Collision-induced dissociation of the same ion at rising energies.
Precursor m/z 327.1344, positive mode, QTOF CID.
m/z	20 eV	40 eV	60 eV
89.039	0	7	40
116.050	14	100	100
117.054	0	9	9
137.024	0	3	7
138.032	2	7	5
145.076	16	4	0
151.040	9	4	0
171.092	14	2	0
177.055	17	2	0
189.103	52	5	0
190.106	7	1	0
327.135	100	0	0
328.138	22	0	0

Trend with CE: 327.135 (C18H19N2O4+) dominant early, 116.050 (C8H6N+) dominant late.
Question: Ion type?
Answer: [M+H]+
Question: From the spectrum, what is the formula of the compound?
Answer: C18H18N2O4
Question: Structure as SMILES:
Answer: C(O)(CNCc1ccc(C#N)cc1)COc1ccc2c(c1)OCO2
